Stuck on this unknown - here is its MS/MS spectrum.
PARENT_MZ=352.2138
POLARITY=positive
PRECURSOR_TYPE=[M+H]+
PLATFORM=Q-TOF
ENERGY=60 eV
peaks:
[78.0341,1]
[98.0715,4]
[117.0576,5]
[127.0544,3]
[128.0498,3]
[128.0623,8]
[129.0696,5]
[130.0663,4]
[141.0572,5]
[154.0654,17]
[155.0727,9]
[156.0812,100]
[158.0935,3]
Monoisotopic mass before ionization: 351.2059. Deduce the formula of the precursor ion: C20H26N5O+. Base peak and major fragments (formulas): 156.0812 C11H10N+, 155.0727 C11H9N+, 154.0654 C11H8N+. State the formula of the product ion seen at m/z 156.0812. C11H10N+. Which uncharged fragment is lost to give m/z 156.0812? C9H16N4O. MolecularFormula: C20H25N5O. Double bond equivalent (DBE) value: 11. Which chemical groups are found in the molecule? alcohol, tertiary amine, benzene ring, pyridine, piperidine. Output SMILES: C1N(Cc2cc(C)c3ncccc3c2)CCCC1(O)Cc1nncn1C.
